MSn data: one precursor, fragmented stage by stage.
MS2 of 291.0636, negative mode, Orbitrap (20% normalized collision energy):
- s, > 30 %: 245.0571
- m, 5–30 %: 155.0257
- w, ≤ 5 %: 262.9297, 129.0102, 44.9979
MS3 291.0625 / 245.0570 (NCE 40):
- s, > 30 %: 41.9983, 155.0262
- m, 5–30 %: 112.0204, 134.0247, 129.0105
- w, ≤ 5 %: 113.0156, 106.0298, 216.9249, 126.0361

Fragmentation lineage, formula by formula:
C10H12FN2O7-, minus CH2O2 gives C9H10FN2O5-
What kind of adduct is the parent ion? [M+HCOO]-
Suggest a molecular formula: C9H11FN2O5
Connectivity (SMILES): O=c1[nH]c(=O)n(C2CC(O)C(CO)O2)cc1F
Known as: floxuridine
